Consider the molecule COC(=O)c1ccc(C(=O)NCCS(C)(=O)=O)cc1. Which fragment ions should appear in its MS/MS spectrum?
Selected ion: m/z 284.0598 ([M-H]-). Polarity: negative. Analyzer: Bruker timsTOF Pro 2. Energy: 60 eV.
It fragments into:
# moderate
93.0021 [C2H5O2S-]
# major
63.9630 [O2S-]; 77.9787 [CH2O2S-]; 78.9861 [CH3O2S-]
Ion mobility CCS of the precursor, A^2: 167.0
